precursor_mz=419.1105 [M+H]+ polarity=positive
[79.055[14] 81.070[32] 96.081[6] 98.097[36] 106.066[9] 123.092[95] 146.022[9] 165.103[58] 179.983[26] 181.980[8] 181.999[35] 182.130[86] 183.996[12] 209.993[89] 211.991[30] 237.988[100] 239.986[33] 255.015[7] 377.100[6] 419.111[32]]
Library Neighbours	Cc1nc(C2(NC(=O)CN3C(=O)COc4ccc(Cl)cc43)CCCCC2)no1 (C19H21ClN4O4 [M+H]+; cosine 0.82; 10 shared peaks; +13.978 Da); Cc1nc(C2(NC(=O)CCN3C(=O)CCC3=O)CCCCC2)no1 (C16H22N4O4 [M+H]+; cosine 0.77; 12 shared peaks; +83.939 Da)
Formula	C17H18ClF3N4O3
Fragments	255.015 C8H7ClF3N2O2+, 237.988 C8H4ClF3NO2+, 209.993 C7H4ClF3NO+, 181.999 C6H4ClF3N+, 179.983 C6H2ClF3N+, 146.022 C6H3F3N+, 98.097 C6H12N+, 81.070 C6H9+
Groups	amide; pyridine; trifluoromethyl; aryl chloride
Smiles	Cc1nc(C2(NC(=O)Cn3cc(C(F)(F)F)cc(Cl)c3=O)CCCCC2)no1
Instrument	Bruker timsTOF Pro 2
Collision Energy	20/40/60 eV combined
Ccs	188.8
